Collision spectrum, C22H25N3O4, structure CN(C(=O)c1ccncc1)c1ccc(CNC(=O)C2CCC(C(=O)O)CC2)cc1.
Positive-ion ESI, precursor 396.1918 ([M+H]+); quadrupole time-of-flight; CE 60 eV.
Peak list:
strong: 119.061 [C7H7N2+]. medium: 78.034 [C5H4N+] / 106.029 [C6H4NO+].
CCS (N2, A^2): 187.0
